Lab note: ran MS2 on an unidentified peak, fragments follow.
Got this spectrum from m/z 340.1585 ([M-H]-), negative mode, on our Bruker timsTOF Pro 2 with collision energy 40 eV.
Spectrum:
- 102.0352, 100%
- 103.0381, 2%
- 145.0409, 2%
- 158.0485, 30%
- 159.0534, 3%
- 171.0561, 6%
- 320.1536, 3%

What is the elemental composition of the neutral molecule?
C18H20FN5O
Predicted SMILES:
Cn1nccc1CN1CC(F)CC1CNC(=O)c1ccc(C#N)cc1
